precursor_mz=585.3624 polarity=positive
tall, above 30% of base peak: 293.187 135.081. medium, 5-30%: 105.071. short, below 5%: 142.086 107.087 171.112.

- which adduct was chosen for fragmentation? [2M+H]+
- Which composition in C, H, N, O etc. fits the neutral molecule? C16H24N2O3
- Which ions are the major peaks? 293.187 C16H25N2O3+; 142.086 C7H12NO2+; 135.081 C9H11O+; 105.071 C8H9+
- SMILES: COc1cc(C)ccc1CNC(=O)C1(CN)CCOCC1
- Which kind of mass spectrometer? Bruker timsTOF Pro 2
- Energy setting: stepped 20/40/60 eV
- CCS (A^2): 245.1
